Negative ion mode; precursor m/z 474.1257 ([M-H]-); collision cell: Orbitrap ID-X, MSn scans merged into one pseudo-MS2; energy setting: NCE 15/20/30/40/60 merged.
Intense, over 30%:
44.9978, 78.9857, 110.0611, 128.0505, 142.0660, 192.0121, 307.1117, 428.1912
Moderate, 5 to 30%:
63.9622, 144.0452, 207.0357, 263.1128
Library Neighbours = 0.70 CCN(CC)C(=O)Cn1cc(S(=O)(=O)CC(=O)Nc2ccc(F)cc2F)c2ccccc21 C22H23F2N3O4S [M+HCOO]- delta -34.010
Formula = C23H26ClN3O4S
Fragments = 307.1117 C15H19N2O3S-; 192.0121 C9H6NO2S-; 142.0660 C10H8N-; 128.0505 C9H6N-; 78.9857 CH3O2S-
Smiles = CCN(CC)C(=O)Cn1cc(S(=O)(=O)CC(=O)NCc2ccccc2Cl)c2ccccc21
